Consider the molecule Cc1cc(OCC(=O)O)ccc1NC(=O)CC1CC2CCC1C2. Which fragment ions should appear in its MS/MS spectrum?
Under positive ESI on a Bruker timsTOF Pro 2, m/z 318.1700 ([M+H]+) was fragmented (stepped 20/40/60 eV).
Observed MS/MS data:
318.1708,100 C18H24NO4+;272.1653,2 C17H22NO2+;182.0820,2 C9H12NO3+;180.0660,7 C9H10NO3+;136.0761,17 C8H10NO+;123.0682,6 C7H9NO+
122.0604,5 C7H8NO+;109.1018,8 C8H13+;108.0813,13 C7H10N+;106.0656,4 C7H8N+;95.0860,14 C7H11+;93.0580,10 C6H7N+
91.0550,3 C7H7+;67.0550,5 C5H7+
CCS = 183.9
